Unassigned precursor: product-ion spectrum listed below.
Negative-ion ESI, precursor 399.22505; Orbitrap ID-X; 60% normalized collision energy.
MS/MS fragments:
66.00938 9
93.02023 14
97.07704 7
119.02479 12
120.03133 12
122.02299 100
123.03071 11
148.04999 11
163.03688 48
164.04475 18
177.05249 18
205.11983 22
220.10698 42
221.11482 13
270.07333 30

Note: [M-H]- assumed; M = 399.22505 + 1.0073 = 400.2323 Da.
Candidate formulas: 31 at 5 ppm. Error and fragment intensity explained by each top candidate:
C16H32ClF3N6 -1.5 ppm, 55%
C19H36N4OS2 -1.8 ppm, 88%
C12H33FN10S2 +2.0 ppm, 73%
C19H28N8O2 -3.0 ppm, 100%
Second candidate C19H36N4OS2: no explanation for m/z 205.11983. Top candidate C19H28N8O2: C9H13N6-.
The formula C19H28N8O2 best accounts for the observed fragments, at -3.0 ppm and RDBE 10.
Annotated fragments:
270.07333 C11H8N7O2-, loss of C8H19N
220.10698 C9H12N6O-, loss of C10H15N2O
205.11983 C9H13N6-, loss of C10H14N2O2
177.05249 C6H5N6O-, loss of C13H22N2O
163.03688 C5H3N6O-, loss of C14H24N2O
Here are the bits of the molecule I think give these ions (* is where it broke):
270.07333 *Nc1nc(N)c2[nH]c(=O)n(Cc3ccc(O*)nc3)c2n1
220.10698 *n1c(=O)[nH]c2c(N)nc(NCCCC)nc21
163.03688 *Nc1nc(N)c2[nH]c(=O)n(*)c2n1
Assigned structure CCCCNc1nc(N)c2[nH]c(=O)n(Cc3ccc(OCCN(C)C)nc3)c2n1; molecular formula C19H28N8O2.
